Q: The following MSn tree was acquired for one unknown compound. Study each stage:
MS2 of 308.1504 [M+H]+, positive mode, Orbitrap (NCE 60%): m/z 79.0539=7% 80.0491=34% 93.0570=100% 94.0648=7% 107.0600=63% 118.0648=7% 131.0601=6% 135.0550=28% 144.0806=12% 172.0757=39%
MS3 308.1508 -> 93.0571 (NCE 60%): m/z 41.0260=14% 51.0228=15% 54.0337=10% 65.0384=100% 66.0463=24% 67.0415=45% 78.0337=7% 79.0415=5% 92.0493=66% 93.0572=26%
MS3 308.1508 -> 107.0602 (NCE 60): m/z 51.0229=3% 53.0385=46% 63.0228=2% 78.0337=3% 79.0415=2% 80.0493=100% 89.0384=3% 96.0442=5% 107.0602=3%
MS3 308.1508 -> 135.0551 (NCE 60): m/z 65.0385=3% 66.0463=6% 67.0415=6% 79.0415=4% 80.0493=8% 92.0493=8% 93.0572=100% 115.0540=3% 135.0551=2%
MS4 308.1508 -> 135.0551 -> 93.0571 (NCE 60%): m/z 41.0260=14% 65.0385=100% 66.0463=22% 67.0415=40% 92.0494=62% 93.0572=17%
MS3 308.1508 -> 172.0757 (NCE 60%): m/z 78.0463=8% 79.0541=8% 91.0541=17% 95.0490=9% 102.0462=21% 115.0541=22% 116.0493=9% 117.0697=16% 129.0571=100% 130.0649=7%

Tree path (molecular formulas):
C17H18N5O+ -(C11H11N4O)-> C6H7N+
C17H18N5O+ -(C11H11N3O)-> C6H7N2+
C17H18N5O+ -(C10H11N3)-> C7H7N2O+ -(CNO)-> C6H7N+
Provide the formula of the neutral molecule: C17H17N5O
Write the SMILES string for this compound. c1cc(-n2cc(C(=O)NCc3ccncc3)nn2)ccc1CC
Structure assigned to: 1-(4-ethylphenyl)-N-[(pyridin-4-yl)methyl]-1H-1,2,3-triazole-4-carboxamide
